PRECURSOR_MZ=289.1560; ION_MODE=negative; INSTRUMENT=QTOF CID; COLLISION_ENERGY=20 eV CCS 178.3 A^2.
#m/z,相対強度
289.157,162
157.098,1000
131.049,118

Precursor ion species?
[M-H]-
Which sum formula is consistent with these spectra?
C16H22N2O3
Please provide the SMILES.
C1CN(CCC(=O)O)CCN1C(=O)Cc1ccccc1C
